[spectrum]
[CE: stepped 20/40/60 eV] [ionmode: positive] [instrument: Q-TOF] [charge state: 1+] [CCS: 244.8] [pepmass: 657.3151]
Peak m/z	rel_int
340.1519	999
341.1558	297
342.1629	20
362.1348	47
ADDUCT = [2M+Na]+
FORMULA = C18H23NO4
FRAGMENTS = 340.1519 C18H23NNaO4+
